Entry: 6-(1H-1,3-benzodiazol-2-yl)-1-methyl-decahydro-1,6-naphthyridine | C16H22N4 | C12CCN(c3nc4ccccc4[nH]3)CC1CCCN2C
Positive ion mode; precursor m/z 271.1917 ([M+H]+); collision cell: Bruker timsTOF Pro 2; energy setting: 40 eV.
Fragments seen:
84.081 3 C5H10N+
98.097 3 C6H12N+
110.097 12 C7H12N+
119.060 5 C7H7N2+
124.113 2 C8H14N+
134.072 4 C7H8N3+
138.128 6 C9H16N+
146.072 100 C8H8N3+
160.088 2 C9H10N3+
172.087 4 C10H10N3+
212.120 2 C13H14N3+
226.135 6 C14H16N3+
228.150 3 C14H18N3+
240.150 4 C15H18N3+
271.192 15 C16H23N4+
